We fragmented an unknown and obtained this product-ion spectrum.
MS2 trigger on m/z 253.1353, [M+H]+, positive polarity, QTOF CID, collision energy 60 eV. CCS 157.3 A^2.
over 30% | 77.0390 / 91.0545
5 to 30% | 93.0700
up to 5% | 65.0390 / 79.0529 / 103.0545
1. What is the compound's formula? C13H17FN2O2
2. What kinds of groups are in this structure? amide, alcohol, tertiary amine, benzene ring, pyrrolidine
3. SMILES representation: NC(=O)C1CC(F)CN1Cc1ccc(CO)cc1
